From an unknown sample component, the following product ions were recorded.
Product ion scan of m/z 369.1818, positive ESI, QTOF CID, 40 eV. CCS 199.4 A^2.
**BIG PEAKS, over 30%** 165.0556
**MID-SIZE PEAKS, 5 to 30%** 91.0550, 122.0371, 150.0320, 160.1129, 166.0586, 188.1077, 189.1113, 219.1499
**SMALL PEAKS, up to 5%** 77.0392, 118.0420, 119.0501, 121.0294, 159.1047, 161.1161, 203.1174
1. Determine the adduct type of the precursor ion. [M+H]+
2. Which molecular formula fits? C21H24N2O4
3. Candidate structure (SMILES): COc1cccc(C(=O)NCc2ccc(C(=O)N3CCCC3)cc2)c1OC
